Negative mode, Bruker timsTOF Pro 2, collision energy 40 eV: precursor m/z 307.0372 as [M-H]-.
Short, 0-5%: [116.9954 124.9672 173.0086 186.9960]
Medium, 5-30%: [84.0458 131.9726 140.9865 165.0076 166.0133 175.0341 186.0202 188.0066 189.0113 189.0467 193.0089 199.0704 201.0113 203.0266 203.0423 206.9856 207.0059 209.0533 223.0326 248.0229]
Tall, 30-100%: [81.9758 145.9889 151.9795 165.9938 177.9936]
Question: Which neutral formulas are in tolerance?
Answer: C11H11F3N2O3S (+0.7 ppm), C10H13ClF4O4 (+2.0 ppm), C7H10F2N8S2 (+2.2 ppm), C9H5FN8O4 (+8.8 ppm); 85 CHNOPSFCl formulas within 10 ppm
Question: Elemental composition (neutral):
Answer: C11H11F3N2O3S
Question: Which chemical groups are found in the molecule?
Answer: carboxylic acid, amide, thiazole, trifluoromethyl
Question: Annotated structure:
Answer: CN(Cc1nc(C(F)(F)F)cs1)C(=O)C1CC1C(=O)O
